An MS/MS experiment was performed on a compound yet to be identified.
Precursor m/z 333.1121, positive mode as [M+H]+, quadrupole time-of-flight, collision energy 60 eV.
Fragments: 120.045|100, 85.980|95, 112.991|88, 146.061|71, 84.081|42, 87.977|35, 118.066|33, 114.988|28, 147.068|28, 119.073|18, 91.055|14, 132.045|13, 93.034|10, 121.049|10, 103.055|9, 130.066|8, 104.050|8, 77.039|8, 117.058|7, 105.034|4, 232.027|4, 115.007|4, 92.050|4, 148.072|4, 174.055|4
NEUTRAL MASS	332.1040
PRECURSOR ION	C16H18ClN4O2+
FRAGMENTS	146.061 C9H8NO+; 120.045 C7H6NO+; 112.991 C4H2ClN2+
FORMULA	C16H17ClN4O2
RDBE	10
GROUPS	amide, tertiary amine, benzene ring, pyrimidine, aryl chloride
SMILES	CN(C)CC1CN(C(=O)c2ncncc2Cl)c2ccccc2O1
